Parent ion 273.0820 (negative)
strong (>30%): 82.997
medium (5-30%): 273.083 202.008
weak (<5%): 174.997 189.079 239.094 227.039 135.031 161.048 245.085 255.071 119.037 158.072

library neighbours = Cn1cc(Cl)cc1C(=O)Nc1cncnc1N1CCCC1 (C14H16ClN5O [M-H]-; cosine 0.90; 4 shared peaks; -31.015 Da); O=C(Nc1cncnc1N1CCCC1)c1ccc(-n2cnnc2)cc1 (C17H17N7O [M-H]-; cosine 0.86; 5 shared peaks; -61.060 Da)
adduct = [M-H]-
formula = C13H14N4OS
fragments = 202.008 C9H4N3OS-, 82.997 C4H3S-
groups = amide; pyrrolidine; thiophene; pyrimidine
smiles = O=C(Nc1cncnc1N1CCCC1)c1ccsc1
name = N-[4-(pyrrolidin-1-yl)pyrimidin-5-yl]thiophene-3-carboxamide
instrument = Bruker timsTOF Pro 2
collision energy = 40 eV
ccs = 164.1
